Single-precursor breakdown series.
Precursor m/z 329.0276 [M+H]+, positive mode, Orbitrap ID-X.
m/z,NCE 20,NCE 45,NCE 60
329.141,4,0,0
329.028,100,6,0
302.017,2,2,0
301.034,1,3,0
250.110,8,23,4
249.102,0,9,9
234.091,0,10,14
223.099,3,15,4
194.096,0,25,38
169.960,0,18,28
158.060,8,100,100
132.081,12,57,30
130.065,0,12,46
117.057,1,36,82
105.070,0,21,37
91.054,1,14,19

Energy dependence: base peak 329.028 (C16H14BrN2O+) at low CE -> 158.060 (C10H8NO+) at high CE.
Question: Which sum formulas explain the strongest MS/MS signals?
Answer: 250.110 C16H14N2O+, 234.091 C16H12NO+, 223.099 C15H13NO+, 194.096 C14H12N+, 169.960 C6H5BrN+, 158.060 C10H8NO+, 132.081 C9H10N+, 130.065 C9H8N+
Question: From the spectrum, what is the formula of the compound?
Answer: C16H13BrN2O
Question: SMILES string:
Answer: Cc1ccc(C2C=NN(c3ccc(Br)cc3)C2=O)cc1
